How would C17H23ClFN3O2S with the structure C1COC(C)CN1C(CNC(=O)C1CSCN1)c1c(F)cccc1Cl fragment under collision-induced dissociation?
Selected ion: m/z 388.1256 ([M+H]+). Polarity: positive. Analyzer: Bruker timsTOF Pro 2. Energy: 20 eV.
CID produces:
ms2 <- data.frame(Mz = c(388.126, 287.042, 242.021, 230.020, 200.028, 184.033, 172.033, 88.022),
  rel = c(100, 93, 3, 3, 17, 2, 14, 4),
  ann = c("C17H24ClFN3O2S+", "C12H13ClFN2OS+", "C11H10ClFNS+", "C10H10ClFNS+", NA, "C9H8ClFN+", "C8H8ClFN+", "C3H6NS+"))
